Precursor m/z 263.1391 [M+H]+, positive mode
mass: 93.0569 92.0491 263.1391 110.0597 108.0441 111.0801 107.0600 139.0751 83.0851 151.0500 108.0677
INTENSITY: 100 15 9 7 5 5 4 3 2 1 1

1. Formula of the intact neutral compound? C14H18N2O3
2. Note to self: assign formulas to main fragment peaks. 111.0801 C7H11O+; 110.0597 C6H8NO+; 108.0441 C6H6NO+; 107.0600 C6H7N2+; 93.0569 C6H7N+; 92.0491 C6H6N+
3. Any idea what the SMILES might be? O=C(NOCc1cccnc1)C12CCCC1OCC2
4. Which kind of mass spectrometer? Orbitrap ID-X
5. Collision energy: 30% (normalized)
